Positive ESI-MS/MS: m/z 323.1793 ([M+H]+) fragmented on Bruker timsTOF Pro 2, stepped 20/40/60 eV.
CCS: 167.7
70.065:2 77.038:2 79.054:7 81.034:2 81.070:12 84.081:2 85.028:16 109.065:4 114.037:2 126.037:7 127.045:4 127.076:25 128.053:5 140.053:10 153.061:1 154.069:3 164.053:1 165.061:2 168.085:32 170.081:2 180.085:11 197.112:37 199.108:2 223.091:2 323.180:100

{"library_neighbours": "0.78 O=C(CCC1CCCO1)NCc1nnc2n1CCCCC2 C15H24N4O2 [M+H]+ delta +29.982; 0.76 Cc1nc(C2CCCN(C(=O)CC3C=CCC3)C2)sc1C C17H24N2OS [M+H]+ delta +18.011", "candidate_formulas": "C17H26N2O2S (+1.6 ppm), C14H24F6O (-3.4 ppm), C9H22F4N6O2 (-6.2 ppm), C19H24F2O2 (-7.5 ppm), C12H24F2N6S (-9.6 ppm); 29 CHNOPSFCl formulas within 10 ppm", "formula": "C17H26N2O2S", "smiles": "CCc1csc(C2CCCN(C(=O)CCC3CCCO3)C2)n1"}
